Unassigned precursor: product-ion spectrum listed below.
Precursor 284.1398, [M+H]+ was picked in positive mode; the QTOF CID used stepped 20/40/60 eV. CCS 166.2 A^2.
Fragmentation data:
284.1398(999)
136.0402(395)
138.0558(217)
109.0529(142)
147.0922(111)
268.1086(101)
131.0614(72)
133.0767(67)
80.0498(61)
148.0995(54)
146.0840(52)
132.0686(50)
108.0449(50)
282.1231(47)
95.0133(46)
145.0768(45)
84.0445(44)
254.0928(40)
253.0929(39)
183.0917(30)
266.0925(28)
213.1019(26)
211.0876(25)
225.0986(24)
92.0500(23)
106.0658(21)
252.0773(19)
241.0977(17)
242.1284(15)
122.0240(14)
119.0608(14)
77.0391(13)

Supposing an [M+H]+ ion, M works out to 284.1398 - 1.0073 = 283.1325 Da.
21 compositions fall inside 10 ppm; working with C16H17N3O2 (+1.6 ppm; RDBE 10).
Working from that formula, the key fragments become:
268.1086 C15H14N3O2+, loss of CH4
147.0922 C9H11N2+, loss of C7H7NO2
138.0558 C7H8NO2+, loss of C9H10N2
136.0402 C7H6NO2+, loss of C9H12N2
133.0767 C8H9N2+, loss of C8H9NO2
131.0614 C8H7N2+, loss of C8H11NO2
109.0529 C6H7NO+, loss of C10H11N2O
Likely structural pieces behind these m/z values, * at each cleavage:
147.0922 *N1CCN(C)c2ccccc21
138.0558 *C(=O)c1ccc(=O)n(C)c1
136.0402 *C(=O)c1ccc(=O)n(C)c1
133.0767 *N1CCN(*)c2ccccc21
The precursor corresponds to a C16H17N3O2 species with structure CN1CCN(C(=O)c2ccc(=O)n(C)c2)c2ccccc21.
